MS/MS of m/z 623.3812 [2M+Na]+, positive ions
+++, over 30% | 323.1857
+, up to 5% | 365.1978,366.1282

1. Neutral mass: 300.1950
2. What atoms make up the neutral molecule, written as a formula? C17H24N4O
3. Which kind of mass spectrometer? Bruker timsTOF Pro 2
4. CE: 20/40/60 eV combined
5. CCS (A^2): 242.5
